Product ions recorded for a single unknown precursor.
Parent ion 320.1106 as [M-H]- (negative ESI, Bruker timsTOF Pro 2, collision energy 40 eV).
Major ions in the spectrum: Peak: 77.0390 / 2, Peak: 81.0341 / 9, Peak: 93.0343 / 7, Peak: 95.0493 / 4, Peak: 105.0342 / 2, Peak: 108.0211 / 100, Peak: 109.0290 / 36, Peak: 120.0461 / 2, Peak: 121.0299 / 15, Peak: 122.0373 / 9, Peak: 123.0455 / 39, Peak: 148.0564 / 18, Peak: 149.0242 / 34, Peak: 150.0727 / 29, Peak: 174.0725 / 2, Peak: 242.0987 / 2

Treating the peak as [M-H]- leaves a neutral of 320.1106 + 1.0073 = 321.1179 Da.
Of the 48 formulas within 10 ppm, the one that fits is C17H17F2NO3 (+0.7 ppm, RDBE 9).
Major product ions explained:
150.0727 C9H9FN-, loss of C8H7FO3
149.0242 C8H5O3-, loss of C9H11F2N
148.0564 C9H7FN-, loss of C8H9FO3
123.0455 C7H7O2-, loss of C10H9F2NO
122.0373 C7H6O2-, loss of C10H10F2NO
121.0299 C7H5O2-, loss of C10H11F2NO
109.0290 C6H5O2-, loss of C11H11F2NO
108.0211 C6H4O2-, loss of C11H12F2NO
81.0341 C5H5O-, loss of C12H11F2NO2
Q: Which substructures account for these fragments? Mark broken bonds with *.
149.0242 *C(=O)COc1ccccc1O
123.0455 *COc1ccccc1O
122.0373 *COc1ccccc1O
121.0299 *COc1ccccc1O
Match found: C17H17F2NO3 / CC(CNC(=O)COc1ccccc1O)c1ccc(F)cc1F
Chiral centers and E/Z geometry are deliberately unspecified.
